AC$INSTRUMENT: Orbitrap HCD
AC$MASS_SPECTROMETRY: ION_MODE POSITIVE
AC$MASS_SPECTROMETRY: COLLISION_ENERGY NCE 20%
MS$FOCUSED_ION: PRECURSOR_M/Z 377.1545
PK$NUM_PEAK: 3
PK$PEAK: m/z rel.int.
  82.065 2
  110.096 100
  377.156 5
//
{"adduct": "[M+H]+", "formula": "C19H22ClFN4O", "fragments": "110.096 C7H12N+", "rdbe": "10", "class": "Carboxylic acids and derivatives / Carboxylic acid derivatives", "smiles": "C(=O)(c1cn(C)cn1)N(Cc1ccc(F)c(Cl)c1)CC1C2CN(C)CC21"}
